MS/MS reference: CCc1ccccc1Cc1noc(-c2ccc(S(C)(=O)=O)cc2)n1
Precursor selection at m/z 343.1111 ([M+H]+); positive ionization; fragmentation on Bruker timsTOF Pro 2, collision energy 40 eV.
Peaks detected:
strong (>30%): 119.086 [C9H11+] 121.029 183.012
medium (5-30%): 91.055 [C7H7+] 93.034 117.070 [C9H9+] 120.021
weak (<5%): 65.038 77.039 [C6H5+] 92.026 103.055 [C8H7+] 104.026 104.063 [C8H8+] 115.055 133.053 134.060 155.016 [C7H7O2S+] 162.092 185.009
CCS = 186.0
